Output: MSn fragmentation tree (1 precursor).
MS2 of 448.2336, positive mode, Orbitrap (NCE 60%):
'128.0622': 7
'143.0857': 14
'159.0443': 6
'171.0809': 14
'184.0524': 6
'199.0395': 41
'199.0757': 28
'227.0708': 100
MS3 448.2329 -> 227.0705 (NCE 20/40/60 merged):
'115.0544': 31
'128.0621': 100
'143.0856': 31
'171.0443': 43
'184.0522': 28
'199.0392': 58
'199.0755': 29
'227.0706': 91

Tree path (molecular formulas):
C24H34NO7+ -(C10H23NO4)-> C14H11O3+
- Precursor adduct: [M+NH4]+
- Which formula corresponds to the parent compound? C24H30O7
- Biosynthetic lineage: Shikimates and Phenylpropanoids / Coumarins / Furocoumarins
- Write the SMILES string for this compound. CC(C)CC(=O)OC1c2c(ccc3ccc(=O)oc23)OC1C(C)(C)OC(=O)CC(C)C
- Name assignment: Athamantin
- Has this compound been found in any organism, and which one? Peucedanum oreoselinum, Oreoselinum nigrum
